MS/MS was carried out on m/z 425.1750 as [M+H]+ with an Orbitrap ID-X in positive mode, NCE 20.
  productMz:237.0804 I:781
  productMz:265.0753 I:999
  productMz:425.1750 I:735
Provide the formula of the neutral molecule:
C21H24N6O2S
Exercise: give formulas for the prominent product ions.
265.0753 C11H13N4O2S+, 237.0804 C10H13N4OS+
Index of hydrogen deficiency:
13
Which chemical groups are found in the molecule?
amide; lactam; benzene ring; indole; pyrrolidine
Enter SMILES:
O=C(NCCc1c[nH]c2ccccc12)C1CCCN1c1nnc(N2CCCC2=O)s1
Name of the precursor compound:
N-[2-(1H-indol-3-yl)ethyl]-1-[5-(2-oxopyrrolidin-1-yl)-1,3,4-thiadiazol-2-yl]pyrrolidine-2-carboxamide
